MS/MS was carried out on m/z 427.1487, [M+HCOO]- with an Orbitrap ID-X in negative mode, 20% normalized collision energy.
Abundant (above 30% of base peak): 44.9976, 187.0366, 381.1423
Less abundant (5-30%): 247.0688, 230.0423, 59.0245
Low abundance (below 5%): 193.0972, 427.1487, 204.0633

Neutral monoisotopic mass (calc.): 382.1504
MolecularFormula: C19H21F3N2O3
Which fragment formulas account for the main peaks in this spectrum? 381.1423 C19H20F3N2O3-; 59.0245 CH3N2O-
Losses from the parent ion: CH2O2 (formic acid from the adduct) to 381.1423
Top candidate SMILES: COc1ccc(CCNC(=O)NCC(O)c2ccc(C(F)(F)F)cc2)cc1
